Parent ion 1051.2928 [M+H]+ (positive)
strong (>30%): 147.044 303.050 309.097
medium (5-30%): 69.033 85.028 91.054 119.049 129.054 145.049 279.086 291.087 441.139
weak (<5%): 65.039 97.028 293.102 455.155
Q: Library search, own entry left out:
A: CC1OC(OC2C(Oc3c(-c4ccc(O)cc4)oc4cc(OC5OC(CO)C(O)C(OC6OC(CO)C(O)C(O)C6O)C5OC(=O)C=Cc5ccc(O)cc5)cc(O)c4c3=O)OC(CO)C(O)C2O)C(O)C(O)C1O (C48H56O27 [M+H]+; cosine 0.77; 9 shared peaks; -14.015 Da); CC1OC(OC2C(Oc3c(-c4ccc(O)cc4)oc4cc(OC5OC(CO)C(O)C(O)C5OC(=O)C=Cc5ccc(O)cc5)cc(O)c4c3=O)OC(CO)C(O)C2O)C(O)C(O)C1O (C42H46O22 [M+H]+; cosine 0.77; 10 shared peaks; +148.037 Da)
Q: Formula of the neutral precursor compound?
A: C47H54O27
Q: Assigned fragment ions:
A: 309.097 C15H17O7+, 303.050 C15H11O7+, 291.087 C15H15O6+, 147.044 C9H7O2+, 145.049 C6H9O4+, 119.049 C8H7O+, 91.054 C7H7+, 85.028 C4H5O2+
Q: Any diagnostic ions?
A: 147.044 = coumaroyl acylium; 91.054 = benzyl/tropylium
Q: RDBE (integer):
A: 21
Q: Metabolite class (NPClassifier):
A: Shikimates and Phenylpropanoids; Flavonoids
Q: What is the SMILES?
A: C1(O)C(COC2OC(C)C(O)C(OC3OC(CO)C(O)C(O)C3O)C2O)OC(Oc2c(-c3ccc(O)c(O)c3)oc3cc(O)cc(O)c3c2=O)C(OC(=O)C=Cc2ccc(O)cc2)C1OC1OCC(O)C(O)C1O
Q: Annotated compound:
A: Camelliquercetiside A
Q: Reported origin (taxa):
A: Camellia sinensis
Q: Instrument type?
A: Orbitrap ID-X
Q: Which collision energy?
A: merged NCE 15/20/60
